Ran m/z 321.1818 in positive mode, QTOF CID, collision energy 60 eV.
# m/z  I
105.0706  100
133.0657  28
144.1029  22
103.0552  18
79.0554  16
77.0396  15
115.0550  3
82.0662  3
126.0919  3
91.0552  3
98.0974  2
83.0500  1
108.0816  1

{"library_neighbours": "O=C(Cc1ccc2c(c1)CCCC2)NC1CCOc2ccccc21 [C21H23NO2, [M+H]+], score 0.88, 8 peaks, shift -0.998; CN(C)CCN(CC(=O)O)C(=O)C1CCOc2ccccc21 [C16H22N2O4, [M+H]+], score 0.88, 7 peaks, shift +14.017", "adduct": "[M+H]+", "formula": "C17H24N2O4", "fragments": "144.1029 C7H14NO2+; 133.0657 C9H9O+; 105.0706 C8H9+; 103.0552 C8H7+; 79.0554 C6H7+", "smiles": "CC(C(=O)NC1CCOc2ccccc21)N1CC(O)CC1CO"}
